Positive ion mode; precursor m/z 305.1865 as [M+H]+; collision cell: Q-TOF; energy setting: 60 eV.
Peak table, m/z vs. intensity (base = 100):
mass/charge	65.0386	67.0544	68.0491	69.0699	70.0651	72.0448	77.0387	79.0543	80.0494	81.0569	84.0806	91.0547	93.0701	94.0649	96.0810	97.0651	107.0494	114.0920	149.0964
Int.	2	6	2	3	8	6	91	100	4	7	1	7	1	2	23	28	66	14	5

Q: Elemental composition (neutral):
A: C17H24N2O3
Q: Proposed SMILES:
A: CCCOc1cccc(CNC(=O)NC2CC3CCC2O3)c1
